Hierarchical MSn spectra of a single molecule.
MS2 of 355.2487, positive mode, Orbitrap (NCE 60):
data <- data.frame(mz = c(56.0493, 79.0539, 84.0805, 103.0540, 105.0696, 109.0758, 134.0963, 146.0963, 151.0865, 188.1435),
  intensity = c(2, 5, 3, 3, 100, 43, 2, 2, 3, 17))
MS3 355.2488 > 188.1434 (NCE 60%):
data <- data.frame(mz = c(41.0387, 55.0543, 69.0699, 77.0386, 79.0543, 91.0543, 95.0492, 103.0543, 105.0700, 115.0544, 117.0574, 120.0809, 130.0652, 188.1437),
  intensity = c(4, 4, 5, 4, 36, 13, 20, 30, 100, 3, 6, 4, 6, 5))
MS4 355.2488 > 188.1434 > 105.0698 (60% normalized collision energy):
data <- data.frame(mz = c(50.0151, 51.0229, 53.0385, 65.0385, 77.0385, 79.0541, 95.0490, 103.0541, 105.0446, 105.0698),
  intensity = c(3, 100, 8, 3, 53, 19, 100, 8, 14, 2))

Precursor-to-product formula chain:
C21H31N4O+ -(C8H13N3O)-> C13H18N+ -(C5H9N)-> C8H9+
1. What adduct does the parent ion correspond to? [M+H]+
2. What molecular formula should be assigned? C21H30N4O
3. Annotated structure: Cc1c(CCC(=O)NC2CCN(CCc3ccccc3)CC2)cnn1C
